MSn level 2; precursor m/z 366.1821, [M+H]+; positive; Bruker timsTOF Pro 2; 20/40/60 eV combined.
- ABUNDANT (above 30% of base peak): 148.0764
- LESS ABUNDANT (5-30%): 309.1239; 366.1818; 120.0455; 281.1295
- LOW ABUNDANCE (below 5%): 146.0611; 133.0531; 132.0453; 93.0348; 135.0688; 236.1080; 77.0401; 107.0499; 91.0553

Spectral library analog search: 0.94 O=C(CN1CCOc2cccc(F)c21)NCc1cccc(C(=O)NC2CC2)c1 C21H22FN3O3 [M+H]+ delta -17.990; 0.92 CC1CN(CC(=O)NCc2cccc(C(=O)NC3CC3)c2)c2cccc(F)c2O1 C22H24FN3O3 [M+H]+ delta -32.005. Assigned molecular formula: C21H23N3O3. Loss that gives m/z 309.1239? C3H7N. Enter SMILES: C(NC(=O)CN1CCOc2ccccc21)c1cccc(C(=O)NC2CC2)c1.
